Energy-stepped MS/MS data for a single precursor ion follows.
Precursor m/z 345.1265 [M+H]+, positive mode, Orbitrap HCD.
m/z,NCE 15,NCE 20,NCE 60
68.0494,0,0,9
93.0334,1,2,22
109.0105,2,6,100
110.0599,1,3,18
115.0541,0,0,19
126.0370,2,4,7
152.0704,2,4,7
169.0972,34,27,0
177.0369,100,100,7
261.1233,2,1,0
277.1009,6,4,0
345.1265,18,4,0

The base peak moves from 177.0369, C10H9OS+, at the lowest energy to 109.0105, C6H5S+, at the highest.
{"fragments": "177.0369 C10H9OS+, 169.0972 C8H13N2O2+, 110.0599 C6H8NO+, 109.0105 C6H5S+, 93.0334 C6H5O+", "formula": "C18H20N2O3S", "smiles": "Cc1noc(C)c1CCC(=O)NCC(c1ccsc1)c1ccco1"}
